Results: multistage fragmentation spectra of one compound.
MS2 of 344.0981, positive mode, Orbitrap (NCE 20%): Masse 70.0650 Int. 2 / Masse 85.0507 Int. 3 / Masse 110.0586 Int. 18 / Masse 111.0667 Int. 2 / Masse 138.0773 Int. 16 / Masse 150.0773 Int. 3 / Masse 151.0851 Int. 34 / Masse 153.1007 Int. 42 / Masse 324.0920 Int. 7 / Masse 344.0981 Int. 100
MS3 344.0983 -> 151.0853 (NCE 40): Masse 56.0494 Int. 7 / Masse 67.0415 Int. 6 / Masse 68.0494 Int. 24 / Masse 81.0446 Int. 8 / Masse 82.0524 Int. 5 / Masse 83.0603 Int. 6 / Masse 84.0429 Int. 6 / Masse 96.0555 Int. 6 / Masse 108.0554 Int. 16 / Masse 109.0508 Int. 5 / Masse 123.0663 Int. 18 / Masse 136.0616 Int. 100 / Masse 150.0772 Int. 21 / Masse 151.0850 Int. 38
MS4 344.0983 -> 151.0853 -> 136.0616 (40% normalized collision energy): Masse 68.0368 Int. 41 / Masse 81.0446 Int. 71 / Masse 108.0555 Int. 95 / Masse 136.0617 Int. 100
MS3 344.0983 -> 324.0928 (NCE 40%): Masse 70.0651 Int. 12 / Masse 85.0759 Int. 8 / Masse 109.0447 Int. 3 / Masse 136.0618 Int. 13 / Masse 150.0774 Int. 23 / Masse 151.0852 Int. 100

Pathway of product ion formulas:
C13H16F2N5O2S+ -(C7H7F2O2S)-> C6H9N5+ -(CH3)-> C5H6N5+
C13H16F2N5O2S+ -(FH)-> C13H15FN5O2S+
1. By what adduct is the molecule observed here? [M+H]+
2. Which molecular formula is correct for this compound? C13H15F2N5O2S
3. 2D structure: C1CN(c2ncn[nH]2)CCN1S(=O)(=O)c1cccc(C(F)F)c1
